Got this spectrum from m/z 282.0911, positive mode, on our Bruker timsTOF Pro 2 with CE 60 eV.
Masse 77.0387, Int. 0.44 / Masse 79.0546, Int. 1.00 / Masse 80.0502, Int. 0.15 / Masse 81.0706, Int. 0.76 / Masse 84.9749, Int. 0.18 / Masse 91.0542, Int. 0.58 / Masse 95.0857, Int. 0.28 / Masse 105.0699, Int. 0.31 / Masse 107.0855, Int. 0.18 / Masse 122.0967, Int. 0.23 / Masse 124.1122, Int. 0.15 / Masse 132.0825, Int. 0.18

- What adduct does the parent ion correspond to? [M+H]+
- Write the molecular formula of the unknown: C12H15N3O3S
- Best-matching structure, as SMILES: O=C(O)C1CC2CCCCC2N1C(=O)c1cnns1
